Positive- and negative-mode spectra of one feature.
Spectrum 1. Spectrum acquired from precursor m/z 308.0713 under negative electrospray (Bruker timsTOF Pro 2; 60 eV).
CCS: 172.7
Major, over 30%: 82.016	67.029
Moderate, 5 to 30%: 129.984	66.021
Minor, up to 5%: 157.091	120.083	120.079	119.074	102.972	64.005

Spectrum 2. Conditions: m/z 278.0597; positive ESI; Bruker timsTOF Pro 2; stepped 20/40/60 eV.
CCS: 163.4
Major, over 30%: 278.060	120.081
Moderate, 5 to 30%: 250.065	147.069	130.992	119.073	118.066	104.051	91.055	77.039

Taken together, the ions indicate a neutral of 309.0786 from 308.0713 as [M-H]-; 309.0786 from 278.0597 as [M+H-CH3OH]+.
1. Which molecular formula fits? C13H15N3O4S
2. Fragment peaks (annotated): from the [M-H]- precursor, 129.984 C3H2N2O2S-; 67.029 C3H3N2-
3. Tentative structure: c1n[nH]cc1S(=O)(=O)Nc1cc(C)c(C)c(C(=O)OC)c1
